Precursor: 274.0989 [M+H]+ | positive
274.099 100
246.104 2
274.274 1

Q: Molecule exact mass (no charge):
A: 273.0914
Q: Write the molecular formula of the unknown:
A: C14H12FN3O2
Q: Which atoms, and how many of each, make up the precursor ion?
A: C14H13FN3O2+
Q: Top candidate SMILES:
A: CCCc1nc(-c2nc3cccc(F)c3c(=O)[nH]2)co1
Q: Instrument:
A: Orbitrap ID-X
Q: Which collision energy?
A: NCE 20
